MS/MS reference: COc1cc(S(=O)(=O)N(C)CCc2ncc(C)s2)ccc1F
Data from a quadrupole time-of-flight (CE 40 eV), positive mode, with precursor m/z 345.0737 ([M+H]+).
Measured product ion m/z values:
[125.040,100.0] C7H6FO+
[189.002,45.2] C7H6FO3S+
[126.039,16.0]
[153.046,9.2]
[113.030,7.4] C5H7NS+
[95.029,6.9] C6H4F+
[77.039,5.0] C6H5+
[232.044,5.0] C9H11FNO3S+
[191.000,3.4]
[97.045,3.2] C6H6F+
[110.016,2.9] C6H3FO+
Collision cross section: 175.6
